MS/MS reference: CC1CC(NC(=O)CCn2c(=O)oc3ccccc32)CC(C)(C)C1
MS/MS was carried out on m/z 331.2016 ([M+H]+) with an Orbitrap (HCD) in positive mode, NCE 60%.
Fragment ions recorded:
41.039 5
55.018 47
55.054 9
57.070 7
69.070 52
77.039 3
83.085 12
95.049 6
105.045 3
136.040 11
148.040 100
190.050 7
